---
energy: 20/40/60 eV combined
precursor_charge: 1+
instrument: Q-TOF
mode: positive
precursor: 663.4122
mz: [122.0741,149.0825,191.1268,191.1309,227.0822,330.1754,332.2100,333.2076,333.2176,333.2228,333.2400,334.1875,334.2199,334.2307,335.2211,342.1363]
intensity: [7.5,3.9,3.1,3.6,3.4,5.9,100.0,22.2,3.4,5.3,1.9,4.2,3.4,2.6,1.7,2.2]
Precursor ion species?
[2M+H]+
Candidate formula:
C17H25N5O2
What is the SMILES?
O=C1C(N2CCN(c3cccnn3)CC2)CCN1C1CCOCC1
